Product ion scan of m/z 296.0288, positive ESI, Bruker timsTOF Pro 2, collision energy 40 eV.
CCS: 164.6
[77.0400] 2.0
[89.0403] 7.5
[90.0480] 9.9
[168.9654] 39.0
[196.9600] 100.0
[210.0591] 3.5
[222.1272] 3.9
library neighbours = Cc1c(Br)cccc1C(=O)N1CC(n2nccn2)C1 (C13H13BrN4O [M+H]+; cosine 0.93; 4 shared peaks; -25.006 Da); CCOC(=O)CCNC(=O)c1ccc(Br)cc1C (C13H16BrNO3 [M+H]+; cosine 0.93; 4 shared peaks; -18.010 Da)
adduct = [M+H-NH3]+
formula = C13H17BrN2O2
fragments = 196.9600 C8H6BrO+; 168.9654 C7H6Br+; 90.0480 C7H6+
smiles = Cc1c(Br)cccc1C(=O)NCC(C)(C)C(N)=O
